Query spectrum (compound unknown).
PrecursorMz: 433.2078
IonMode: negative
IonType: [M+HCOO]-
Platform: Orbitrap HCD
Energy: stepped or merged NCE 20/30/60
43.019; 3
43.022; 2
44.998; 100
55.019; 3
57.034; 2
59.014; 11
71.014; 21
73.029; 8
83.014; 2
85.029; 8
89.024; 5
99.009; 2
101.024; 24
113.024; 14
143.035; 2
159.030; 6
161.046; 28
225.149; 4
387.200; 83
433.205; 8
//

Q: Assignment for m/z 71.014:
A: C3H3O2-
Q: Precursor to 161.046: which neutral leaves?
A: C14H24O5
Q: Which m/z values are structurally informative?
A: 113.024 = hexuronic-acid or hexose ring fragment, 59.014 = acetate or sugar cross-ring ion
Q: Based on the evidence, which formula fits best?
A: C19H32O8
Q: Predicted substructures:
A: ketone, alcohol, glycoside
Q: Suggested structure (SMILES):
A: CC(=O)CCC1=C(C)C(OC2OC(CO)C(O)C(O)C2O)C(O)CC1(C)C
